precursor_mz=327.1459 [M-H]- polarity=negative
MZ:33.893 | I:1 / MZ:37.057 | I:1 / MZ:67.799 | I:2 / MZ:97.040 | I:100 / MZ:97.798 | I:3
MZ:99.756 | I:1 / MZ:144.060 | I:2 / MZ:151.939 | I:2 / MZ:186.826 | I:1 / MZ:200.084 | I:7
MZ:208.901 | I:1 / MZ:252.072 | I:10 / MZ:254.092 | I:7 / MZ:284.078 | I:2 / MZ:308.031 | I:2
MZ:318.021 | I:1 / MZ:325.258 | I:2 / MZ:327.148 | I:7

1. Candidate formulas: C17H20N4O3 (-1.1 ppm), C12H21ClN8O (+1.5 ppm), C10H20N10OS (-3.2 ppm); 44 CHNOPSFCl formulas within 10 ppm
2. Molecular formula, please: C17H20N4O3
3. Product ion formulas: 254.092 C14H12N3O2-, 200.084 C11H10N3O-, 97.040 C4H5N2O-
4. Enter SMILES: CC(=O)N1CCc2cc(NC(C)C(=O)Nc3cc(C)on3)ccc21
5. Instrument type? Bruker timsTOF Pro 2
6. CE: 40 eV
7. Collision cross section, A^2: 196.5
